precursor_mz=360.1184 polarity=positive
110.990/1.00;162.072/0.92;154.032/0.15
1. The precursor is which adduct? [M+H]+
2. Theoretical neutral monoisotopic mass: 359.1104
3. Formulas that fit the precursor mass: C9H20F2N7O2PS (+1.8 ppm), C18H18FN3O2S (+2.1 ppm), C23H18ClNO (+9.6 ppm); 93 CHNOPSFCl formulas within 10 ppm
4. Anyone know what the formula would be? C18H18FN3O2S
5. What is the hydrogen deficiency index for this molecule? 11
6. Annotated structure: CC(NC(=O)c1cccs1)C(=O)NCCc1c[nH]c2cc(F)ccc12
7. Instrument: Bruker timsTOF Pro 2
8. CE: 40 eV
9. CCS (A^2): 174.1
